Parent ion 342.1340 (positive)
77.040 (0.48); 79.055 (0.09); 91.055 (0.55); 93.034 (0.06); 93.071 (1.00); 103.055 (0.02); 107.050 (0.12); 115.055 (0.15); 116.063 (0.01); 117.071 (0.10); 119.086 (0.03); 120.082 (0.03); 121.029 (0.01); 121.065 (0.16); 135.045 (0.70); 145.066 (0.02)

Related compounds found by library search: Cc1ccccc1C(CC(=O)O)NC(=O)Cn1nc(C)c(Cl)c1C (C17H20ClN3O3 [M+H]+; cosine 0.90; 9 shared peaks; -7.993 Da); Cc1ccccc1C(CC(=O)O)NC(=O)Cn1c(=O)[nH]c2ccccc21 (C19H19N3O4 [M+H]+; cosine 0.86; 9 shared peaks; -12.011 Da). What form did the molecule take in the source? [M+H]+. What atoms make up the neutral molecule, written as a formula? C19H19NO5. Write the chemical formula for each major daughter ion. 135.045 C8H7O2+, 93.071 C7H9+, 91.055 C7H7+. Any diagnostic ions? 91.055 = benzyl/tropylium; 77.040 = phenyl. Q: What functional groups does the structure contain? carboxylic acid, amide, benzene ring. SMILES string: Cc1cccc(C(CC(=O)O)NC(=O)C2COc3ccccc3O2)c1. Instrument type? Bruker timsTOF Pro 2. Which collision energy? 60 eV. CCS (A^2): 181.5.
